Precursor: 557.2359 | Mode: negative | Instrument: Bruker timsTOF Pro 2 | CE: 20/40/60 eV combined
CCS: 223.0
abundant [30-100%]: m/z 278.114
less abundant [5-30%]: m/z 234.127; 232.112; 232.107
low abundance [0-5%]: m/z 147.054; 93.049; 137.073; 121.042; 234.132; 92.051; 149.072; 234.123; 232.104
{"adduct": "[2M-H]-", "formula": "C13H17N3O4", "smiles": "CCCn1nc(C(=O)N2CCCC2C(=O)O)ccc1=O"}
